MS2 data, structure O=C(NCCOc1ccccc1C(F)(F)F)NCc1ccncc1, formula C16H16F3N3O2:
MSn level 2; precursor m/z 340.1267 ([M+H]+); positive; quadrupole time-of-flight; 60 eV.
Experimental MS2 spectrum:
79.0420   7 (C5H5N+)
80.0499   40 (C5H6N+)
92.0499   19 (C6H6N+)
93.0576   100 (C6H7N+)
107.0610   56
135.0561   98
146.0608   10
166.0670   10
CCS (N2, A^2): 175.6
